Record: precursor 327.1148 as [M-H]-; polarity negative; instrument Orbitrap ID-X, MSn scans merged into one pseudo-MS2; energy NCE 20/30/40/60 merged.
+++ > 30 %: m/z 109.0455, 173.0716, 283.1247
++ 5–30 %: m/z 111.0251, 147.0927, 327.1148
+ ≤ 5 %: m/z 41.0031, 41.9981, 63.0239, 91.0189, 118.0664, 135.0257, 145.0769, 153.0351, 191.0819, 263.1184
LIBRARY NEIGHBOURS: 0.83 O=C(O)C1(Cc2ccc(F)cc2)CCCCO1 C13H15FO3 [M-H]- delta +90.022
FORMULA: C18H17FN2O3
FRAGMENTS: 283.1247 C17H16FN2O-; 263.1184 C17H15N2O-; 173.0716 C10H9N2O-; 147.0927 C9H11N2-; 109.0455 C7H6F-
SMILES: O=C(Cc1ccc(F)cc1)NCc1ccc(C(=O)O)c(C2CC2)n1
